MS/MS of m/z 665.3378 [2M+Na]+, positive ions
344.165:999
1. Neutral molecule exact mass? 321.1740
2. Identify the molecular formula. C18H24FNO3
3. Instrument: Bruker timsTOF Pro 2
4. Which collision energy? 60 eV
5. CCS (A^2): 267.3
